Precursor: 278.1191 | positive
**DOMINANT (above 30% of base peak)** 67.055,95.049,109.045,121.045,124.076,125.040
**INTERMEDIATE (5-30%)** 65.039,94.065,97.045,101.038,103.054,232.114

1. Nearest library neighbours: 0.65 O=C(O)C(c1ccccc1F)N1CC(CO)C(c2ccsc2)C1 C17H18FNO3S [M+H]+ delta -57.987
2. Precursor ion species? [M+H]+
3. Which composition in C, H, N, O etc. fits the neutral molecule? C15H16FNO3
4. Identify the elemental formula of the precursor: C15H17FNO3+
5. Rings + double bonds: 8
6. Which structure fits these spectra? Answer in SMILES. O=C(O)C(CNC(=O)C1CC12CC2)c1ccc(F)cc1
7. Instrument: Bruker timsTOF Pro 2
8. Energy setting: 40 eV
9. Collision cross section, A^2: 160.2
